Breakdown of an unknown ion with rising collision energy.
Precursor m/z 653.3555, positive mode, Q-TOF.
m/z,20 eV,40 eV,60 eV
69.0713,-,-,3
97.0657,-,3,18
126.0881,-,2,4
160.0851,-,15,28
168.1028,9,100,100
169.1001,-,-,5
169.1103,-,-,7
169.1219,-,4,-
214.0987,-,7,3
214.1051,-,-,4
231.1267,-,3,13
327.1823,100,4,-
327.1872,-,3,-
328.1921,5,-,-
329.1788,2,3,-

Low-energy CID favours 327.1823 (C18H23N4O2+), whereas high-energy CID favours 168.1028 (C9H14NO2+).
1. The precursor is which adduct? [2M+H]+
2. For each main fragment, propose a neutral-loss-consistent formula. 327.1823 C18H23N4O2+, 168.1028 C9H14NO2+, 160.0851 C9H10N3+, 97.0657 C6H9O+
3. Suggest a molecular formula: C18H22N4O2
4. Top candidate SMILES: N(C(=O)CCNC(=O)C1CCCC1)c1cccc(-c2ccn[nH]2)c1
5. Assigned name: 3-(cyclopentylformamido)-N-[3-(1H-pyrazol-5-yl)phenyl]propanamide
